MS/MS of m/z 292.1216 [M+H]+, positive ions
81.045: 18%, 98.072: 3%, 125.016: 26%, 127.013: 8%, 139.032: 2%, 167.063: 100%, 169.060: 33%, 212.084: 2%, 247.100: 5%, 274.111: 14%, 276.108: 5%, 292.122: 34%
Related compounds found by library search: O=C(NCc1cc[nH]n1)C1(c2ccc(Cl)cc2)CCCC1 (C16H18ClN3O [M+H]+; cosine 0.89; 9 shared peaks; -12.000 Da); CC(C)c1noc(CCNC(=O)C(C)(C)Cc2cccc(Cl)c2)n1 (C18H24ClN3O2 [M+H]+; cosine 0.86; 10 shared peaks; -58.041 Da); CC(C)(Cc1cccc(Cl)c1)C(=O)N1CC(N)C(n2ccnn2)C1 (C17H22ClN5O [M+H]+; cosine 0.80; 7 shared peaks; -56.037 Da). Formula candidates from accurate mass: C15H18ClN3O (+1.7 ppm), C13H23ClNO2P (-4.0 ppm), C8H15ClFN9 (+7.0 ppm); 30 CHNOPSFCl formulas within 10 ppm. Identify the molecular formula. C15H18ClN3O. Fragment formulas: 167.063 C10H12Cl+, 125.016 C7H6Cl+, 81.045 C4H5N2+. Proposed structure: CC(C)(Cc1cccc(Cl)c1)C(=O)NCc1cc[nH]n1. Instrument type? Bruker timsTOF Pro 2. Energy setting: 20 eV. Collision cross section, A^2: 160.9.
